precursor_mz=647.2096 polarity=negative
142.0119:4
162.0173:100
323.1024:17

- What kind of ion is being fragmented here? [2M-H]-
- Proposed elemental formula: C16H15F3N2O2
- Which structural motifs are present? amide; benzene ring; pyridine; trifluoromethyl
- In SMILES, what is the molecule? CCc1ccccc1CNC(=O)c1ccc(C(F)(F)F)c(=O)[nH]1
- MS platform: Bruker timsTOF Pro 2
- CE: 60 eV
- Collision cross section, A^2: 231.0
